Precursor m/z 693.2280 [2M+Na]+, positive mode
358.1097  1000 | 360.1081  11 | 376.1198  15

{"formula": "C17H21NO4S", "instrument": "Bruker timsTOF Pro 2", "collision_energy": "20/40/60 eV combined", "ccs": "261.1"}
